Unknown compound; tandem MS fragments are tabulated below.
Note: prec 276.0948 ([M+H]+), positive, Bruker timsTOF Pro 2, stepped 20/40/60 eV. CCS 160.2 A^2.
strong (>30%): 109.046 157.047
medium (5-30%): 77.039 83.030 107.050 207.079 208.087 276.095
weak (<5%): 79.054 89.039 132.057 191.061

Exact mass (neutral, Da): 275.0870. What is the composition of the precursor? C14H12F2N3O+. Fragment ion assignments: 207.079 C13H9N3+, 157.047 C8H7F2O+, 107.050 C7H7O+. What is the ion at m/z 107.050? C7H7O+. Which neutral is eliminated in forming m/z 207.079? CH3F2O. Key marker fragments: 77.039 = phenyl. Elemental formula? C14H11F2N3O. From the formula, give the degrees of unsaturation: 10. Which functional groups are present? aniline nitrogen; nitrile; benzene ring; pyridine. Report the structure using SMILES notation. N#Cc1ccnc(NCc2cccc(OC(F)F)c2)c1. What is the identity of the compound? 2-({[3-(difluoromethoxy)phenyl]methyl}amino)pyridine-4-carbonitrile.
